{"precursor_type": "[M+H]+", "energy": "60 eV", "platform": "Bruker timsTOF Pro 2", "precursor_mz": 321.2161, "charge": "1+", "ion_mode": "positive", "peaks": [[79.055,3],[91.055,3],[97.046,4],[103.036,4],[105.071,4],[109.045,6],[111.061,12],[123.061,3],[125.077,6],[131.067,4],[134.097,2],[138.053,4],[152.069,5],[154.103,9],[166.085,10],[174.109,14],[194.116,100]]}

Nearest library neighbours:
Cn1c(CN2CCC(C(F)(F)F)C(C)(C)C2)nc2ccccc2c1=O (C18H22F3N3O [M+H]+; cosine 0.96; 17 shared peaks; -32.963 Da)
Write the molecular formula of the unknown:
C16H27F3N2O
Exercise: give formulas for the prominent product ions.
194.116 C9H15F3N+, 174.109 C9H14F2N+, 166.085 C7H11F3N+
Which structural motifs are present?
amide; tertiary amine; piperidine; trifluoromethyl
Compound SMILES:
CC1(C)CN(CC(=O)NC2CCCCC2)CCC1C(F)(F)F
